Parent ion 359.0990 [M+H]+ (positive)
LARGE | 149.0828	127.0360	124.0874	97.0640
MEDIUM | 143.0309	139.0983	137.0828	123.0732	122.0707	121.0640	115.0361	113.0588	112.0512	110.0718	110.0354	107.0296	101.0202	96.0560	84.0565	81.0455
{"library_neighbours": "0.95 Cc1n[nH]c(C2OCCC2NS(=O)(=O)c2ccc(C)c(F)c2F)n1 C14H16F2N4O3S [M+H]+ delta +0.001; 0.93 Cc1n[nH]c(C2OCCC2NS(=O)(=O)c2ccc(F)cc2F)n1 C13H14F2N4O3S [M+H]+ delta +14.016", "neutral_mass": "358.0911", "formula": "C14H16F2N4O3S", "precursor_ion": "C14H17F2N4O3S+", "groups": "sulfonamide, benzene ring, aryl fluoride", "smiles": "Cc1n[nH]c(C2OCCC2NS(=O)(=O)c2cc(F)c(C)cc2F)n1", "instrument": "Bruker timsTOF Pro 2", "collision_energy": "60 eV", "ccs": "175.1"}
